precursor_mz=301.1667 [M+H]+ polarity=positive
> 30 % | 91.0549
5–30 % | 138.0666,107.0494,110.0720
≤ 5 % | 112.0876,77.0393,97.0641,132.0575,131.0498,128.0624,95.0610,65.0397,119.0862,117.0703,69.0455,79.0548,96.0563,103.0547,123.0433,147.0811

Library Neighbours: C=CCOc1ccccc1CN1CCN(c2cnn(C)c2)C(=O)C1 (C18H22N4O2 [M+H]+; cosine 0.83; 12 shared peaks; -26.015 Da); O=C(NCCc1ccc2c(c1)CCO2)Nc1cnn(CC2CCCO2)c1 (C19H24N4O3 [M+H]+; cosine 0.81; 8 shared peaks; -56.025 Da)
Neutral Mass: 300.1586
Formula: C16H20N4O2
Fragments: 138.0666 C6H8N3O+; 112.0876 C5H10N3+; 110.0720 C5H8N3+; 107.0494 C7H7O+; 91.0549 C7H7+
Groups: urea, benzene ring, pyrazole
Name: 1-[1-(2,3-dihydro-1-benzofuran-3-yl)ethyl]-3-(1,5-dimethyl-1H-pyrazol-3-yl)urea
Smiles: Cc1cc(NC(=O)NC(C)C2COc3ccccc32)nn1C
Instrument: Bruker timsTOF Pro 2
Collision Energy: 60 eV
Ccs: 172.7
